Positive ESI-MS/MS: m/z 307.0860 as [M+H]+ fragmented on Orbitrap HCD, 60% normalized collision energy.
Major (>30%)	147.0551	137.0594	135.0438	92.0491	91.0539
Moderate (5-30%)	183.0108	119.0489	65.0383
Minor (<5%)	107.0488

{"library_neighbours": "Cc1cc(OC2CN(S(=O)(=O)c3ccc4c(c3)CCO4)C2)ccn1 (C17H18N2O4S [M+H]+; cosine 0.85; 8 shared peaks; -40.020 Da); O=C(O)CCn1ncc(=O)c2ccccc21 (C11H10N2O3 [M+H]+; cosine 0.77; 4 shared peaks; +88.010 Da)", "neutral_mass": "306.0787", "formula": "C13H14N4O3S", "precursor_ion": "C13H15N4O3S+", "fragments": "183.0108 C8H7O3S+, 119.0489 C8H7O+, 107.0488 C7H7O+, 91.0539 C7H7+, 65.0383 C5H5+", "diagnostic_ions": "91.0539 = benzyl/tropylium", "smiles": "O=S(=O)(c1ccc2c(c1)CCO2)N1CC(n2nccn2)C1"}
